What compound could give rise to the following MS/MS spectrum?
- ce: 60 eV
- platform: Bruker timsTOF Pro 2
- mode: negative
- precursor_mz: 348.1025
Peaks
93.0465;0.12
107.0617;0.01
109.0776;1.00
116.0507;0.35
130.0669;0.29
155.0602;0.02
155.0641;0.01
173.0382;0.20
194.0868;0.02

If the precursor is [M-H]-, then M = 348.1025 + 1.0073 = 349.1098 Da.
Mass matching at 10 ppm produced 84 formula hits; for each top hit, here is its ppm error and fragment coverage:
C16H19N3O4S +0.4 ppm, 100%
C19H16ClN5 +1.0 ppm, 100%
C17H15N7S -3.4 ppm, 100%
Fragment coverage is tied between C16H19N3O4S and C19H16ClN5; the assignment is C16H19N3O4S (+0.4 ppm, RDBE 9).
Consistent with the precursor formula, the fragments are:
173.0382 C6H9N2O2S-, loss of C10H9NO2
130.0669 C9H8N-, loss of C7H10N2O4S
116.0507 C8H6N-, loss of C8H12N2O4S
109.0776 C6H9N2-, loss of C10H9NO4S
93.0465 C5H5N2-, loss of C11H13NO4S
Bond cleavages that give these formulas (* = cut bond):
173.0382 *S(=O)(=O)c1cn(C)nc1CC
130.0669 *CC1CN(*)c2ccccc21
116.0507 *C1CN(*)c2ccccc21
109.0776 *c1cn(C)nc1CC
Answer: C16H19N3O4S, CCc1nn(C)cc1S(=O)(=O)N1CC(CC(=O)O)c2ccccc21
